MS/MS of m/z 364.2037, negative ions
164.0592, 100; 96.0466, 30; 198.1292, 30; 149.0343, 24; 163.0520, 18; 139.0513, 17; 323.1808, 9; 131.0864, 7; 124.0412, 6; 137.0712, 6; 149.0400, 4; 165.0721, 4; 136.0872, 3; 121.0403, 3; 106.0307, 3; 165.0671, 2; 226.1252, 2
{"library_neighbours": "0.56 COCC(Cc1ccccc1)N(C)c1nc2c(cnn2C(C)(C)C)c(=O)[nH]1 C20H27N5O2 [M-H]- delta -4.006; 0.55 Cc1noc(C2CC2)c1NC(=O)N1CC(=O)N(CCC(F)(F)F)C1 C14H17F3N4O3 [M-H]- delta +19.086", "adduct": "[M-H]-", "candidate_formulas": "C22H27N3O2 (+1.8 ppm), C14H28F5N3O2 (+2.2 ppm), C18H33ClFNO3 (-6.4 ppm); 35 CHNOPSFCl formulas within 10 ppm", "formula": "C22H27N3O2", "fragments": "198.1292 C14H16N-; 164.0592 C8H8N2O2-; 163.0520 C8H7N2O2-; 149.0343 C7H5N2O2-; 96.0466 C5H6NO-", "smiles": "Cc1noc(C2CC2)c1NC(=O)N1CCCC1C1CCCc2ccccc21", "instrument": "Bruker timsTOF Pro 2", "collision_energy": "40 eV", "ccs": "194.0"}
